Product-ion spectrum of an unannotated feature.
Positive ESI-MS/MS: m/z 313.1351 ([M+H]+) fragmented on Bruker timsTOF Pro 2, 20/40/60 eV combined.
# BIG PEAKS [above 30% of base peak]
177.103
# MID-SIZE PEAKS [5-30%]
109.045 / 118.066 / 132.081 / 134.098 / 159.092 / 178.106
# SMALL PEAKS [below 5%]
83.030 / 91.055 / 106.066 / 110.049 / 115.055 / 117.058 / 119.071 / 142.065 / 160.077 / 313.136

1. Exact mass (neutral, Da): 312.1274
2. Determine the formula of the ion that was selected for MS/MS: C18H18FN2O2+
3. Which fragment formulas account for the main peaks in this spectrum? 159.092 C10H11N2+; 118.066 C8H8N+; 109.045 C7H6F+
4. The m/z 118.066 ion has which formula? C8H8N+
5. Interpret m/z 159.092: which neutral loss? C8H7FO2
6. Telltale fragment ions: 109.045 = fluorobenzyl
7. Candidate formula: C18H17FN2O2
8. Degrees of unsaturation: 11
9. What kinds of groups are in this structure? amide, lactam, benzene ring, aryl fluoride
10. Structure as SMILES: c1(F)ccc(CC(=O)N2CC(C)NC(=O)c3ccccc32)cc1
11. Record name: 1-[2-(4-fluorophenyl)acetyl]-3-methyl-2,3,4,5-tetrahydro-1H-1,4-benzodiazepin-5-one
